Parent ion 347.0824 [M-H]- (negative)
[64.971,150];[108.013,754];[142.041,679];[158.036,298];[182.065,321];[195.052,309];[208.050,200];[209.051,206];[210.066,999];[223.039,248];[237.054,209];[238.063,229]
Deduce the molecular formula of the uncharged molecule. C15H16N4O4S. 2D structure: Cc1oc(S(=O)(=O)N(C)C)cc1C(=O)Nc1ccc2c[nH]nc2c1. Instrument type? Bruker timsTOF Pro 2. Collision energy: 40 eV. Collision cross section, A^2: 185.4.
